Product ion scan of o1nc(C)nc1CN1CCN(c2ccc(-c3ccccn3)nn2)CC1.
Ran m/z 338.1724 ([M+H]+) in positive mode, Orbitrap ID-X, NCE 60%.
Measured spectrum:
[80.0492, 104] <C5H6N+>, [82.0649, 218] <C5H8N+>, [96.0442, 62], [173.0821, 237] <C9H9N4+>, [185.0820, 55] <C10H9N4+>, [197.0821, 80] <C11H9N4+>, [199.0977, 1000] <C11H11N4+>, [225.1136, 372] <C13H13N4+>
